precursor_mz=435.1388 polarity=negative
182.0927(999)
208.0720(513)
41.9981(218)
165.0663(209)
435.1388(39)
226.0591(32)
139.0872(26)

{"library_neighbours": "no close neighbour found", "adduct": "[M-H]-", "neutral_mass": "436.1471", "candidate_formulas": "C14H28ClF3N6S2 (+0.8 ppm), C15H33ClN2O6S2 (-1.8 ppm), C19H19F3N6O3 (-2.3 ppm), C21H23ClF2N4O2 (-3.9 ppm), C12H25ClF3N8O2P (-4.1 ppm); 121 CHNOPSFCl formulas within 5 ppm", "formula": "C19H19F3N6O3", "smiles": "C(NC(=O)Nc1ccn(-c2cccc(C(F)(F)F)c2)n1)C1CCCC12NC(=O)NC2=O", "instrument": "Orbitrap ID-X", "collision_energy": "NCE 15/20/60 merged"}
